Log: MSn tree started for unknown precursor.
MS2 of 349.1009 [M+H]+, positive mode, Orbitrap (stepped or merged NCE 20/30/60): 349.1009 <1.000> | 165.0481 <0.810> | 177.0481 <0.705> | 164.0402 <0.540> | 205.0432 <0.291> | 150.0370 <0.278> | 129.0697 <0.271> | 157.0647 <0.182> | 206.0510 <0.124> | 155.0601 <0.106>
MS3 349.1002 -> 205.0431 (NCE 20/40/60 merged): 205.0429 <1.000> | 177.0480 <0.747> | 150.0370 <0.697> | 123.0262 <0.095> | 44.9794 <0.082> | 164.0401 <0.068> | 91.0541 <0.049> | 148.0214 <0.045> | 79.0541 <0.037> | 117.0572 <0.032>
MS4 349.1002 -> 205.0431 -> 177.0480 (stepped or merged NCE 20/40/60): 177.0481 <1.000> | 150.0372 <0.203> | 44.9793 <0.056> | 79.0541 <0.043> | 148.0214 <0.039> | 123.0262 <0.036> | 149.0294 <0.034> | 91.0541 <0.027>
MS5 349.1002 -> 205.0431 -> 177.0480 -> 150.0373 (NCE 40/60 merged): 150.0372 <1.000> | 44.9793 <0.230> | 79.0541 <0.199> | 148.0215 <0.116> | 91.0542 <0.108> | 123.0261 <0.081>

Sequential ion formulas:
C20H17N2O2S+ -(C10H8O)-> C10H9N2OS+ -(CO)-> C9H9N2S+ -(CHN)-> C8H8NS+
1. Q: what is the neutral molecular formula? C20H16N2O2S
2. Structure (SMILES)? Cc1cccc2sc(NC(=O)COc3ccc4ccccc4c3)nc12
